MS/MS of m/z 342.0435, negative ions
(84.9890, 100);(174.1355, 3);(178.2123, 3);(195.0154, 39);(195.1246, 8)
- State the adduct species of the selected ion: [M-H]-
- Possible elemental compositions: C8H17Cl2F2N3O5 (-1.6 ppm), C12H13F4NO4S (+1.9 ppm), C13H9F4N5S (-2.0 ppm), C13H15ClN3O4P (+5.6 ppm); 101 CHNOPSFCl formulas within 10 ppm
- Which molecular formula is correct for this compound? C12H13F4NO4S
- Assign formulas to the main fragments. 84.9890 CF3O-
- Precursor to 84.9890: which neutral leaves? C11H12FNO3S
- Which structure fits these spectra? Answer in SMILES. CC1(NS(=O)(=O)c2c(F)cccc2OC(F)(F)F)CCOC1
- Proper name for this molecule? 2-fluoro-N-(3-methyloxolan-3-yl)-6-(trifluoromethoxy)benzene-1-sulfonamide
- Instrument: Bruker timsTOF Pro 2
- Which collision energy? 40 eV
- Collision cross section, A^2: 171.9
